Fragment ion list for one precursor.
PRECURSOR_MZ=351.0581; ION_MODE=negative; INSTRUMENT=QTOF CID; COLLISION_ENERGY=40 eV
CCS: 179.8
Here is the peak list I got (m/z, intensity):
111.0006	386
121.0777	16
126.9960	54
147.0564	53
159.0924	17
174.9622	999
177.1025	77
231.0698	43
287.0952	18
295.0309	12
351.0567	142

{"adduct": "[M-H]-", "neutral_mass": "352.0648", "precursor_ion": "C16H16ClN2O3S-", "fragments": "177.1025 C10H13N2O-, 174.9622 C6H4ClO2S-, 111.0006 C6H4Cl-", "formula": "C16H17ClN2O3S", "rdbe": "9", "smiles": "CCC(=O)Nc1cccc(NS(=O)(=O)c2cccc(Cl)c2)c1C"}
